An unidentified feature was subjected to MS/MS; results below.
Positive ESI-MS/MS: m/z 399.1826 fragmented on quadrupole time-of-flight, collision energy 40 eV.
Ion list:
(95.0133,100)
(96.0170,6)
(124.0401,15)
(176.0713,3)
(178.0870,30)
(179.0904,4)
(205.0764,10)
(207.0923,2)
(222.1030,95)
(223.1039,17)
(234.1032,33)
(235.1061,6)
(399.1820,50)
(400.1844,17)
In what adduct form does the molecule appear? [M+H]+. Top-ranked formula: C24H22N4O2. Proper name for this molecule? N-[1-(furan-2-carbonyl)piperidin-4-yl]-2-phenylquinazolin-4-amine. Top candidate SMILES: O=C(c1ccco1)N1CCC(Nc2nc(-c3ccccc3)nc3ccccc23)CC1.
